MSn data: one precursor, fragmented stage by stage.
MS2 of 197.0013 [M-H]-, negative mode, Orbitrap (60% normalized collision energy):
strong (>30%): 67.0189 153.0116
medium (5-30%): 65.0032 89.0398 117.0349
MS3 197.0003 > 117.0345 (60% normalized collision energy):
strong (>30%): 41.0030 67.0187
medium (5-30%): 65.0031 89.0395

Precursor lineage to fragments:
C9H6ClO3- -(CHClO2)-> C8H5O-
1. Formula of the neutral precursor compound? C9H7ClO3
2. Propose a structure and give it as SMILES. O=C(O)C1Cc2cc(Cl)ccc2O1
